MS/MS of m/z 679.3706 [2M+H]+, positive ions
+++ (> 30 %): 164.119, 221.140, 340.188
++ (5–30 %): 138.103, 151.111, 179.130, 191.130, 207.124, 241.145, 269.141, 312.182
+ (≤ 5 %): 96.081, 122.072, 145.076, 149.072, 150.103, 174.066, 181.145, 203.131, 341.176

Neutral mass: 339.1808. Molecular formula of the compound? C17H21N7O. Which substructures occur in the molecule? amide, benzene ring. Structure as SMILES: CC(NC(=O)Cn1nnc2ccccc21)c1nnc2n1CCCCC2. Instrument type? Bruker timsTOF Pro 2. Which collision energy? 60 eV. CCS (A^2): 247.8.
